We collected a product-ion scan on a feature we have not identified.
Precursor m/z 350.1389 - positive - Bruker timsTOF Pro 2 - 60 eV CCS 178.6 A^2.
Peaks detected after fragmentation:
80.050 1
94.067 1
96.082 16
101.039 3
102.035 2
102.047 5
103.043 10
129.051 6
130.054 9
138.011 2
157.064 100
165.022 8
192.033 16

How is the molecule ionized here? [M+H]+
What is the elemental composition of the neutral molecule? C16H20ClN5O2
Identify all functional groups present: amide, alcohol, tertiary amine, benzene ring, piperidine, aryl chloride
Annotation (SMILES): NC(=O)CC1(O)CCCN(Cc2ccc(Cl)cc2-n2cncn2)C1
Name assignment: 2-(1-{[4-chloro-2-(1H-1,2,4-triazol-1-yl)phenyl]methyl}-3-hydroxypiperidin-3-yl)acetamide
